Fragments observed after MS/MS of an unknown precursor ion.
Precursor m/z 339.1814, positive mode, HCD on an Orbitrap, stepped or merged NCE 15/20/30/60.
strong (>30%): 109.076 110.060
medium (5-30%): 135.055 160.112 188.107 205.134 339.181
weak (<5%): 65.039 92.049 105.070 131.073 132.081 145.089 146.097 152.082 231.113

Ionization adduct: [M+H]+
Exact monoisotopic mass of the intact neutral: 338.1743
Deduce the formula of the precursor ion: C19H23N4O2+
What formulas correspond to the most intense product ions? 205.134 C12H17N2O+; 188.107 C12H14NO+; 160.112 C11H14N+; 135.055 C7H7N2O+; 109.076 C6H9N2+
Which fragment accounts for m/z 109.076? C6H9N2+
Loss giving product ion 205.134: C7H6N2O
Which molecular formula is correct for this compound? C19H22N4O2
double_bond_equivalents: 11
Groups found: lactam; urea; benzene ring; pyridine
Give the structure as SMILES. Cc1ccc(N2CC(NC(=O)NCc3ccccn3)CC2=O)cc1C
